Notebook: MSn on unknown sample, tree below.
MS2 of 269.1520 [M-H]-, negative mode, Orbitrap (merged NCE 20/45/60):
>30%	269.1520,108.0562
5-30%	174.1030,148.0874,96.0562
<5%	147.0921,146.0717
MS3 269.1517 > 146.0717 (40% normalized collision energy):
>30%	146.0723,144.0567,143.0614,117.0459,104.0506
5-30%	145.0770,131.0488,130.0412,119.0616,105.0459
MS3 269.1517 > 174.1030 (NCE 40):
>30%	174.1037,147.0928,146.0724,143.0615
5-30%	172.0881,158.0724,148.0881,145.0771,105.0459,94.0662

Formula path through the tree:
C14H17N6- -(C6H9N3)-> C8H8N3-
C14H17N6- -(C4H5N3)-> C10H12N3-
formula	C14H18N6
smiles	Cc1nc(C2CN(c3ncnc4c3CCCC4)C2)n[nH]1
